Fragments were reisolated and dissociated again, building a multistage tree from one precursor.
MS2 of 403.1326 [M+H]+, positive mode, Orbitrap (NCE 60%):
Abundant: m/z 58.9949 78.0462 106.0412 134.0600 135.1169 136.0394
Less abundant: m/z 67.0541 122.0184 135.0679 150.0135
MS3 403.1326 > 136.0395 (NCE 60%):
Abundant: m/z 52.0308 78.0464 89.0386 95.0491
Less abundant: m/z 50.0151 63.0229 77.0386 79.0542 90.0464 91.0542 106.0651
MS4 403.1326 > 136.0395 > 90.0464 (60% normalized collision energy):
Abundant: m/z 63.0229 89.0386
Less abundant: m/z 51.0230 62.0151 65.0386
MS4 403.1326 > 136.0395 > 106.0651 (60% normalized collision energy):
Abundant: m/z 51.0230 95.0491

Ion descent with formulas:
C20H23N2O5S+ -(C13H17NO3S)-> C7H6NO2+ -(NO2)-> C7H6+
Formula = C20H22N2O5S
Smiles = c1cc(OCc2ccc([N+](=O)[O-])cc2)ccc1CC1NC(C(=O)OCC)CS1
